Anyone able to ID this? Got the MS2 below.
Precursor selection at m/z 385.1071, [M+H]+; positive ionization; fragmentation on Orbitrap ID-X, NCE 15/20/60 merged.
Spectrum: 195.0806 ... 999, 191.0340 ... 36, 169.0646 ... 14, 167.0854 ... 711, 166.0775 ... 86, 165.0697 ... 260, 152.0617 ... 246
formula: C24H16O5
name: 2-oxo-1,2-diphenylethyl 2-oxo-2H-chromene-3-carboxylate
smiles: c12ccccc1cc(C(=O)OC(C(=O)c1ccccc1)c1ccccc1)c(=O)o2
